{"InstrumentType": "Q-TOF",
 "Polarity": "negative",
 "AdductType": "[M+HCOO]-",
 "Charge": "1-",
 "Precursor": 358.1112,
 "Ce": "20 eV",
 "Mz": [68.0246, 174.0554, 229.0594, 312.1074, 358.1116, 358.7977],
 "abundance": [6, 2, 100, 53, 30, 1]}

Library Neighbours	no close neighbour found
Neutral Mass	313.1150
Formula	C13H14F3N5O
Smiles	OC1(Cn2ccnn2)CCN(c2ccc(C(F)(F)F)cn2)C1
